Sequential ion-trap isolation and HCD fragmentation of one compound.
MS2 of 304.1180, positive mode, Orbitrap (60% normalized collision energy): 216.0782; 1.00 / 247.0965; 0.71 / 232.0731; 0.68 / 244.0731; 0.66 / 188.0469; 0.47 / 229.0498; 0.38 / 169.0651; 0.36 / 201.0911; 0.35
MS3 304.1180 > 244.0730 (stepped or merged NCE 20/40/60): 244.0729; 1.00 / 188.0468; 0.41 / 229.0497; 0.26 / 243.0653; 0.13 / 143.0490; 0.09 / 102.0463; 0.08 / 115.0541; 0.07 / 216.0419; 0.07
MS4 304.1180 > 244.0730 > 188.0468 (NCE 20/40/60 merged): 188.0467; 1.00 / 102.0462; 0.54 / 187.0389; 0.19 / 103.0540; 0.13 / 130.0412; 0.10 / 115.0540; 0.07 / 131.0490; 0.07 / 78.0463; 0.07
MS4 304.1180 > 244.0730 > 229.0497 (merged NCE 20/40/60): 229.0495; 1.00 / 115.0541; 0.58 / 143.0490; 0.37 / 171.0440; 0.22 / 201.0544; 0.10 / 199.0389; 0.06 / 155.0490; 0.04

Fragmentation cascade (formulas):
C16H18NO5+ -(C2H6NO)-> C14H12O4+ -(C3H4O)-> C11H8O3+
C16H18NO5+ -(C2H6NO)-> C14H12O4+ -(CH3)-> C13H9O4+
{"adduct": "[M+H]+", "formula": "C16H17NO5", "smiles": "COc1ccc2c3c(c(=O)oc2c1OCC(N)=O)CCCC3"}
